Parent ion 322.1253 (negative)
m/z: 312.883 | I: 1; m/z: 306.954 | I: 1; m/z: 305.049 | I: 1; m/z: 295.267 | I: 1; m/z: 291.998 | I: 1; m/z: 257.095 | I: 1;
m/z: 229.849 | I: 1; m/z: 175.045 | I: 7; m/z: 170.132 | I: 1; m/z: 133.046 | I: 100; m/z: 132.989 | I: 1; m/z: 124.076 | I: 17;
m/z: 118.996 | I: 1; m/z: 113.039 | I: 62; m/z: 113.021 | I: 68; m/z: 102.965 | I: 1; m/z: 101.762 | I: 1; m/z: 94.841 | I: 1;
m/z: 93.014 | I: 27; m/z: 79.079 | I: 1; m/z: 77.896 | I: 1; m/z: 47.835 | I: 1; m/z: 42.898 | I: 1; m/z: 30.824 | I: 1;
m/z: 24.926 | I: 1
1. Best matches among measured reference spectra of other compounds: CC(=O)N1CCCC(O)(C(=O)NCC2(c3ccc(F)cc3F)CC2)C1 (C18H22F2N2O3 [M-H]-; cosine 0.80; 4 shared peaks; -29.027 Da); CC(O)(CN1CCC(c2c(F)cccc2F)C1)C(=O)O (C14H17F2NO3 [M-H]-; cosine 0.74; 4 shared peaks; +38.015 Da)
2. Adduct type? [M-H]-
3. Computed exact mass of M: 323.1333
4. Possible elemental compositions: C15H21F4NS (-1.6 ppm), C17H19F2NO3 (-2.2 ppm), C15H19ClFN5 (+3.9 ppm), C11H21F4NO5 (-9.3 ppm), C16H14FN7 (+9.6 ppm); 40 CHNOPSFCl formulas within 10 ppm
5. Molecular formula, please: C17H19F2NO3
6. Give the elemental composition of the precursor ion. C17H18F2NO3-
7. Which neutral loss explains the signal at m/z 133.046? C8H12FNO3
8. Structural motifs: carboxylic acid, amide, benzene ring, aryl fluoride
9. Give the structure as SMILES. O=C(O)C1CCC(NC(=O)C2CC2c2cccc(F)c2F)CC1
10. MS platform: Bruker timsTOF Pro 2
11. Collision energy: 60 eV
12. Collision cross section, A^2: 186.1
